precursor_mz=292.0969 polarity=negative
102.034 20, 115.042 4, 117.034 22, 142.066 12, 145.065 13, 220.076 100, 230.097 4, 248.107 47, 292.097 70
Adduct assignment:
[M-H]-
Exact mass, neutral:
293.1052
From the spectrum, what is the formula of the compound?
C18H15NO3
So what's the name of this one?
oxaprozin
Identify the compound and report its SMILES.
O=C(O)CCc1nc(-c2ccccc2)c(-c2ccccc2)o1
Instrument:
Orbitrap ID-X
Collision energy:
stepped or merged NCE 20/30/60
